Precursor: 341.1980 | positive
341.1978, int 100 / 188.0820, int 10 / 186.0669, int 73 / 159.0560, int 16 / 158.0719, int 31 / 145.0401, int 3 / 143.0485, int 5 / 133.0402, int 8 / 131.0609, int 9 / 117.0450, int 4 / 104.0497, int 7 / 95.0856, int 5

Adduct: [M+H]+
Neutral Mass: 340.1899
Formula: C19H24N4O2
Precursor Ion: C19H25N4O2+
Rdbe: 10
Smiles: Cn1cc(-c2ncccc2C(=O)N2CCOC3(CCCCC3)C2)cn1
Instrument: Bruker timsTOF Pro 2
Collision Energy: stepped 20/40/60 eV
Ccs: 182.2
